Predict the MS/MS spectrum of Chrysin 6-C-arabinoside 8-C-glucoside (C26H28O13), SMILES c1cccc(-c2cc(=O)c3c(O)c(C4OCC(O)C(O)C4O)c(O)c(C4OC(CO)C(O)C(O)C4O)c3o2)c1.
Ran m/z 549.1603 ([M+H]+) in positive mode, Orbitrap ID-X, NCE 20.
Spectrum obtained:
531.149   12%
513.139   23%
495.128   35%
483.128   13%
465.118   19%
411.108   100%
393.097   46%
363.086   15%
